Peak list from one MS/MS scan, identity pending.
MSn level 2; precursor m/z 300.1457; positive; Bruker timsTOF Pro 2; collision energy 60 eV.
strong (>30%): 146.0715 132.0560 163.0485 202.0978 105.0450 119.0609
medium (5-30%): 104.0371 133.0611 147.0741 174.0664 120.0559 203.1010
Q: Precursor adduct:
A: [M+H]+
Q: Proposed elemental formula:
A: C15H17N5O2
Q: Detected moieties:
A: alcohol, aniline nitrogen, nitrile, pyridine, piperidine
Q: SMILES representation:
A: C1CCN(c2ccnc(C#N)c2)CC1(O)Cc1nc(C)no1
